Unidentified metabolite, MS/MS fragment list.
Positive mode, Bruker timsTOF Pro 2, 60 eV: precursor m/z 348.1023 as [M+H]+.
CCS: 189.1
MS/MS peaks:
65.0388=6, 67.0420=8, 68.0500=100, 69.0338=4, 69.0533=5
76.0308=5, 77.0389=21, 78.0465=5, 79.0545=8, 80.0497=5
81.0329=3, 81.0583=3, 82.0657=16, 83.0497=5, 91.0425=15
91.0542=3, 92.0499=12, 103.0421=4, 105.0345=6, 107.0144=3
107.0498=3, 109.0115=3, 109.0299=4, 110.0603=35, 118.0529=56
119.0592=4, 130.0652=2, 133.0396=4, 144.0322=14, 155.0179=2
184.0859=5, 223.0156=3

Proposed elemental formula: C16H17N3O4S. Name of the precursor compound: 5-[2-(3,5-dimethyl-1,2-oxazol-4-yl)ethyl]-3-(4-methanesulfonylphenyl)-1,2,4-oxadiazole. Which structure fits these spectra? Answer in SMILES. Cc1noc(C)c1CCc1nc(-c2ccc(S(C)(=O)=O)cc2)no1.
